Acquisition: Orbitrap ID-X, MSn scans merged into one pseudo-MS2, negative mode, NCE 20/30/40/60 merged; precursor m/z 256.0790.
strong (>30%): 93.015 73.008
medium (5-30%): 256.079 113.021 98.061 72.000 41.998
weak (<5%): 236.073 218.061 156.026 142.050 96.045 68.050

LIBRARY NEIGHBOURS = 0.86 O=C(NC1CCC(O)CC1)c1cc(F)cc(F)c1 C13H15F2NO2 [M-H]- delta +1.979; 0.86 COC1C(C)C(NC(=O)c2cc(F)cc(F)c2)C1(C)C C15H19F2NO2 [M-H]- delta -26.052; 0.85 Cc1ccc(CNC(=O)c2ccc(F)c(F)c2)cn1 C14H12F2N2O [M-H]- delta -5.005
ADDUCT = [M-H]-
CANDIDATE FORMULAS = C12H13F2NO3 (-0.3 ppm), C15H15NOS (-4.5 ppm), C8H20NO4PS (+4.7 ppm); 12 CHNOPSFCl formulas within 5 ppm
FORMULA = C12H13F2NO3
PRECURSOR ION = C12H12F2NO3-
DIAGNOSTIC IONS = 41.998 = cyanate
SMILES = c1(F)ccc(F)c(C(=O)NCCCCC(=O)O)c1
